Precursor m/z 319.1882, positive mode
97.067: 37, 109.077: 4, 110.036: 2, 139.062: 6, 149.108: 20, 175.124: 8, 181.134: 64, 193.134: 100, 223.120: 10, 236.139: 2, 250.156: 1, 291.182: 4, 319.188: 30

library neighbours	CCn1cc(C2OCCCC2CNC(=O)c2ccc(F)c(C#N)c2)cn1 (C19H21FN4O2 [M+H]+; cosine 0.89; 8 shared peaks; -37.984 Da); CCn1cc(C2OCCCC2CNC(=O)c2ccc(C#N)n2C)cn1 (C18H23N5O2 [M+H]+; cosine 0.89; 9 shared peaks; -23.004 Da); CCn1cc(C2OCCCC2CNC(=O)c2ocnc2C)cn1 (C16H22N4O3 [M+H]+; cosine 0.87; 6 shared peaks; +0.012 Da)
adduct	[M+H]+
neutral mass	318.1804
candidate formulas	C15H22N6O2 (+1.6 ppm), C15H30N2OS2 (+3.0 ppm), C9H24F2N6O4 (-5.6 ppm); 24 CHNOPSFCl formulas within 10 ppm
formula	C15H22N6O2
precursor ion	C15H23N6O2+
fragments	223.120 C10H15N4O2+; 193.134 C11H17N2O+; 181.134 C10H17N2O+; 175.124 C11H15N2+; 149.108 C9H13N2+; 139.062 C5H7N4O+; 109.077 C6H9N2+; 97.067 C6H9O+
groups	amide, pyrazole
smiles	CCn1cc(C2OCCCC2CNC(=O)c2cnnn2C)cn1
instrument	Bruker timsTOF Pro 2
collision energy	20 eV
ccs	179.1
